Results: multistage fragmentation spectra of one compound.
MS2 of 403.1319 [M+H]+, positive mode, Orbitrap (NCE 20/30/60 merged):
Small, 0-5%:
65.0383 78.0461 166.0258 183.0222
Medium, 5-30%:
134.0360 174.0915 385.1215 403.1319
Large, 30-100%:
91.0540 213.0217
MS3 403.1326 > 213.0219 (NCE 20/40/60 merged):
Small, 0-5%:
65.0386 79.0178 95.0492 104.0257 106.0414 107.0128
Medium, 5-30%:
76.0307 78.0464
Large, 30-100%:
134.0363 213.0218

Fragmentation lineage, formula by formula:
C20H23N2O5S+ -(C11H14N2O)-> C9H9O4S+
Q: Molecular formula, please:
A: C20H22N2O5S
Q: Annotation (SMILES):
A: COc1ccc(S(C)(=O)=O)cc1C(=O)NC1CCN(Cc2ccccc2)C1=O
